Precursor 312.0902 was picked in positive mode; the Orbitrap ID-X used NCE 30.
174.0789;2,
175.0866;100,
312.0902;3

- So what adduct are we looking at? [M+H]+
- Provide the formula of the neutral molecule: C17H14ClN3O
- Structure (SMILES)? CCc1nc2ccccc2c(=O)n1N=Cc1ccc(Cl)cc1
